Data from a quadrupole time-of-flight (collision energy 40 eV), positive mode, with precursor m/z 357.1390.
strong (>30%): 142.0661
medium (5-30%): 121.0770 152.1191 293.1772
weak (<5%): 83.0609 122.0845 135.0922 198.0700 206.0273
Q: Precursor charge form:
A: [M+H]+
Q: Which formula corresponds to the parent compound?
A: C18H20N4O2S
Q: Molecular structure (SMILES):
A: O=S(=O)(Cc1cccc2cccnc12)NCC1CCn2ccnc2C1
